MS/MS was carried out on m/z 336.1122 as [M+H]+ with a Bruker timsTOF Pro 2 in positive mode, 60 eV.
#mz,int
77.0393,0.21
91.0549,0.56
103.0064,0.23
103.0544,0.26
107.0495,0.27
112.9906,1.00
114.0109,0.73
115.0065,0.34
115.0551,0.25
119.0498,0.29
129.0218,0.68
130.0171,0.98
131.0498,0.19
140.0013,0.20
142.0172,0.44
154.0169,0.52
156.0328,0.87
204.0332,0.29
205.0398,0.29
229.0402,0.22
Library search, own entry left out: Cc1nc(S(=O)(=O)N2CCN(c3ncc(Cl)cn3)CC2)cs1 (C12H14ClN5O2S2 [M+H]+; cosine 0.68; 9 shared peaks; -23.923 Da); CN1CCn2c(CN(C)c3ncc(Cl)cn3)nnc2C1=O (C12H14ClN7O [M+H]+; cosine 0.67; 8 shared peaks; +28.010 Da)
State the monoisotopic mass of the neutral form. 335.1037
Candidate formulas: C22H13N3O (-2.8 ppm), C16H18ClN3O3 (+3.7 ppm), C11H18ClF4N3O2 (+7.6 ppm), C16H21Cl2F2N (+9.0 ppm); 73 CHNOPSFCl formulas within 10 ppm
Determine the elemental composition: C16H18ClN3O3
Inferred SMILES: C1(c2ccc(OC)c(OC)c2)CN(c2ncc(Cl)cn2)CCO1
Exam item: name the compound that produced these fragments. 4-(5-chloropyrimidin-2-yl)-2-(3,4-dimethoxyphenyl)morpholine
